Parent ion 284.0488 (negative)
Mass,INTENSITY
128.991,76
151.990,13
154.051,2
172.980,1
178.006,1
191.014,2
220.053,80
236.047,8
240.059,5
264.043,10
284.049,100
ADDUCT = [M-H]-
FORMULA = C13H13ClFNO3
SMILES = O=C(O)C1(NC(=O)c2cc(Cl)ccc2F)CCCC1
INSTRUMENT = Orbitrap ID-X
COLLISION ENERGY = NCE 20
